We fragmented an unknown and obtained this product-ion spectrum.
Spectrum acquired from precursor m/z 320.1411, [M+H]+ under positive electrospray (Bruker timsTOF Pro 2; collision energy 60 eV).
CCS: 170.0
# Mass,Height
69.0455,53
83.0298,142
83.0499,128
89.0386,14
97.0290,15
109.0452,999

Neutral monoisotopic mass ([M+H]+): 320.1411 - 1.0073 = 319.1338 Da
Elemental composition C16H18FN3O3 (+1.9 ppm, RDBE 9), picked from 43 formulas within 10 ppm.
Main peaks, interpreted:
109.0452 C7H6F+, loss of C9H13N3O3; fluorobenzyl
83.0499 C5H7O+, loss of C11H12FN3O2
69.0455 C3H5N2+, loss of C13H14FNO3
Matched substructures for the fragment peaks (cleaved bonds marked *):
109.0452 *Cc1ccccc1F
83.0499 *CC1CCOC1*
Spectrum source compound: Cc1noc(C2OCCC2CNC(=O)Cc2ccccc2F)n1, C16H18FN3O3.
Isomeric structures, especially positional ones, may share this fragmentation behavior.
